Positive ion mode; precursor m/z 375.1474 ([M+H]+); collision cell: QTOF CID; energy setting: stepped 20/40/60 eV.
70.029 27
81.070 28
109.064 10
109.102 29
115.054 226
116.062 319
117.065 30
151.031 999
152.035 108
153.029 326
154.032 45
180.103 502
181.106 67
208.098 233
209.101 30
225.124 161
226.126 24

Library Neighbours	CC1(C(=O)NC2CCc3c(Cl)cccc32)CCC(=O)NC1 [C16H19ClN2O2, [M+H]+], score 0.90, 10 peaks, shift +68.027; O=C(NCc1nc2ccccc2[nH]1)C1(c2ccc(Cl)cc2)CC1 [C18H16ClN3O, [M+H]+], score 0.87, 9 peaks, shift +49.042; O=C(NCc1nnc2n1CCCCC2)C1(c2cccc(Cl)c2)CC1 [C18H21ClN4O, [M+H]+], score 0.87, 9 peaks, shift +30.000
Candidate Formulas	C20H23ClN2O3 (+1.1 ppm), C16H21F3N4OS (+3.5 ppm), C16H16F2N8O (-3.7 ppm), C16H24F5O2P (-8.8 ppm); 106 CHNOPSFCl formulas within 10 ppm
Formula	C20H23ClN2O3
Rdbe	10
Groups	amide; imide; benzene ring; aryl chloride
Smiles	CC(C(=O)NC1CCc2cc(Cl)ccc21)N1C(=O)C2CCCCC2C1=O
